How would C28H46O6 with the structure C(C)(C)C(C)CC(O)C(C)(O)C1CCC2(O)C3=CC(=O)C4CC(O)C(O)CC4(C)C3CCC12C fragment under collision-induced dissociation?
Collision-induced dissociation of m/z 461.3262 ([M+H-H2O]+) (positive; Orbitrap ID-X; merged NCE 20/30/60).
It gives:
| m/z | rel. int. |
|---|---|
| 55.0541 | 6 |
| 79.0538 | 5 |
| 91.0542 | 5 |
| 105.0694 | 5 |
| 123.1164 | 5 |
| 135.0800 | 8 |
| 163.0752 | 11 |
| 181.0857 | 5 |
| 203.0337 | 9 |
| 283.1703 | 9 |
| 301.1804 | 100 |
| 329.2115 | 17 |
| 425.3054 | 5 |
| 443.3164 | 9 |
| 461.3272 | 35 |
